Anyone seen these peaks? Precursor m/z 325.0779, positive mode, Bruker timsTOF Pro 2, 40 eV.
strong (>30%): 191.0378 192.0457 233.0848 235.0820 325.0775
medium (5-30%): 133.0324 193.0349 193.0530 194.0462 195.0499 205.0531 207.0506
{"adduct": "[M+H]+", "fragments": "233.0848 C13H14ClN2+; 193.0530 C10H10ClN2+; 191.0378 C10H8ClN2+", "formula": "C15H17ClN2O2S", "rdbe": "8", "smiles": "CN(CC1CCS(=O)(=O)C1)c1ccnc2ccc(Cl)cc12"}
